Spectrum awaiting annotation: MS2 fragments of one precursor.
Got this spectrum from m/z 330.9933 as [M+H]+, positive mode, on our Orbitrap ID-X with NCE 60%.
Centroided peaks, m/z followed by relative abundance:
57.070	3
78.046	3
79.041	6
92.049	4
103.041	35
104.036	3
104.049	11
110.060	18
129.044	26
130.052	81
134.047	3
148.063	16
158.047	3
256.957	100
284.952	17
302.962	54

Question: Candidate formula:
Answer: C11H11IN2O2
Question: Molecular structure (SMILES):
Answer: c1(I)c(C(=O)OCC)nc2ccc(C)cn12
